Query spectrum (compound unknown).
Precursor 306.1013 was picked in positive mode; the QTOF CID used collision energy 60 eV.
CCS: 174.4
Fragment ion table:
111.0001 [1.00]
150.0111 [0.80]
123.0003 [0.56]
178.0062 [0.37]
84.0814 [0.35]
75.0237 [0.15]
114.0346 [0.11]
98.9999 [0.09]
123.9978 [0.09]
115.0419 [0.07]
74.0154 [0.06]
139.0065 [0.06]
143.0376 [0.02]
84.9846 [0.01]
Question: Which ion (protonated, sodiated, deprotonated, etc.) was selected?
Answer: [M+H]+
Question: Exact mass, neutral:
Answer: 305.0931
Question: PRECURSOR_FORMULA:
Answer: C15H17ClN3O2+
Question: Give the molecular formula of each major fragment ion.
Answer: 178.0062 C9H5ClNO+; 150.0111 C8H5ClN+; 111.0001 C6H4Cl+; 84.0814 C5H10N+; 75.0237 C6H3+
Question: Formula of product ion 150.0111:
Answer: C8H5ClN+
Question: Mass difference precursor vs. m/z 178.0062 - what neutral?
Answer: C6H12N2O
Question: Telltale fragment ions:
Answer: 84.0814 = tetrahydropyridinium (piperidine type)
Question: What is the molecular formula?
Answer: C15H16ClN3O2
Question: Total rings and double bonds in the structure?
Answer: 9
Question: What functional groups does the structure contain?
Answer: amide, primary amine, benzene ring, piperidine, aryl chloride
Question: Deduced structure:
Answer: NC1CCCN(C(=O)c2conc2-c2ccc(Cl)cc2)C1
